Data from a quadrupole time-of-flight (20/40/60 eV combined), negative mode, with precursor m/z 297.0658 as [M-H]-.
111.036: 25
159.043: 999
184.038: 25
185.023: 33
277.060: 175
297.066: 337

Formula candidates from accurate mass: C14H10F4N2O (+0.5 ppm), C15H6N8 (+5.1 ppm), C8H15ClF4N2O3 (+7.9 ppm), C10H16ClF5O2 (-9.5 ppm); 54 CHNOPSFCl formulas within 10 ppm
Give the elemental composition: C14H10F4N2O
Assigned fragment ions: 277.060 C14H8F3N2O-, 185.023 C9H4F3O-, 159.043 C8H6F3-
Neutral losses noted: FH (hydrogen fluoride) to 277.060
Compound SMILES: c1nccc(NC(=O)Cc2cccc(C(F)(F)F)c2)c1F
